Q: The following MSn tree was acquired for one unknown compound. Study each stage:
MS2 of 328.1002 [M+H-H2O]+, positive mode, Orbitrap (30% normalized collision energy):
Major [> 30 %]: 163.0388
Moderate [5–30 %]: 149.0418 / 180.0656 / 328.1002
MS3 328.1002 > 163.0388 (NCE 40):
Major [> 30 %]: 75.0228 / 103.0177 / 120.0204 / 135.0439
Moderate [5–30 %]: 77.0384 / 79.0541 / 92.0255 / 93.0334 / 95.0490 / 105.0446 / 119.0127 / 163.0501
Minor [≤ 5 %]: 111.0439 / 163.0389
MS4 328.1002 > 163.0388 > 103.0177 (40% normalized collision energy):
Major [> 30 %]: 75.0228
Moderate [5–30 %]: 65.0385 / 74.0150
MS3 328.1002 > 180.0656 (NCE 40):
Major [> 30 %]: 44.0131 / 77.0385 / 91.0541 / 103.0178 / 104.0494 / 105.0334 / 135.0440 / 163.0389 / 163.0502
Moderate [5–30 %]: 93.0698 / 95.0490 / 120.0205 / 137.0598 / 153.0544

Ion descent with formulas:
C18H18NO3S+ -(C9H11NS)-> C9H7O3+ -(C2H4O2)-> C7H3O+
C18H18NO3S+ -(C9H8S)-> C9H10NO3+
1. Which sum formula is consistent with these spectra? C18H19NO4S
2. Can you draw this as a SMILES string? COC(=O)c1ccc(C(=O)NCC2(O)CCCc3sccc32)cc1
